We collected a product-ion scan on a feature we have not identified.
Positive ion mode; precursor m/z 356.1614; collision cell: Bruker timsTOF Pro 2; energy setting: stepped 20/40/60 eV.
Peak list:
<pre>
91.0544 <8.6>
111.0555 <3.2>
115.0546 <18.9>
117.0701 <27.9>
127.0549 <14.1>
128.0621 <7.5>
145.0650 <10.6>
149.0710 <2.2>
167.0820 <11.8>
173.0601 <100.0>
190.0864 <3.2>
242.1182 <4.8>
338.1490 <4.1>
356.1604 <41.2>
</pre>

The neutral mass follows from [M+H]+ as 356.1614 - 1.0073 = 355.1541 Da.
The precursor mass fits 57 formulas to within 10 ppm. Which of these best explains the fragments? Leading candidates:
C16H22FN3O5 -0.6 ppm, 96%
C12H21N9O2S +0.7 ppm, 98%
C19H21N3O4 +2.6 ppm, 100%
C14H22ClN7O2 +5.0 ppm, 100%
C13H22N7O3P +5.5 ppm, 100%
Rather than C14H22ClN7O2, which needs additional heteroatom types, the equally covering C19H21N3O4 is selected (+2.6 ppm, RDBE 11).
Product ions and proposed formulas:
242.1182 C15H16NO2+, loss of C4H6N2O2
173.0601 C11H9O2+, loss of C8H13N3O2
167.0820 C8H11N2O2+, loss of C11H11NO2
145.0650 C10H9O+, loss of C9H13N3O3
128.0621 C10H8+, loss of C9H14N3O4
127.0549 C10H7+, loss of C9H15N3O4
117.0701 C9H9+, loss of C10H13N3O4
115.0546 C9H7+, loss of C10H15N3O4
91.0544 C7H7+, loss of C12H15N3O4
Best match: N(C(=O)c1oc2ccccc2c1CC)C1COCC1Oc1cnn(C)c1 [C19H21N3O4]
